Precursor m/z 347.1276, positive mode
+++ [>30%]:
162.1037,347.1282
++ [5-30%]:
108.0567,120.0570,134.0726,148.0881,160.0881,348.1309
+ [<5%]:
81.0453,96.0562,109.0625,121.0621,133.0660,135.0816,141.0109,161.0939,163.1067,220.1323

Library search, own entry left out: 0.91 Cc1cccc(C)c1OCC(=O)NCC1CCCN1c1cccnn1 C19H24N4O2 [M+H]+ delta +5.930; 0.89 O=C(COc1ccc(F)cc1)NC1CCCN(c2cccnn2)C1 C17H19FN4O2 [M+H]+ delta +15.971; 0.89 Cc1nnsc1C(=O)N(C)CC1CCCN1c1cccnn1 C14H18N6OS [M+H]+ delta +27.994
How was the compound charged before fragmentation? [M+H]+
Determine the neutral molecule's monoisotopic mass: 346.1197
Determine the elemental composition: C17H19ClN4O2
In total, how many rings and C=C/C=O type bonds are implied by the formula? 10
Suggested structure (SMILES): O=C(COc1ccccc1Cl)NCC1CCCN1c1cccnn1
Which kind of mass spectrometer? Bruker timsTOF Pro 2
CE: stepped 20/40/60 eV
CCS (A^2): 180.8
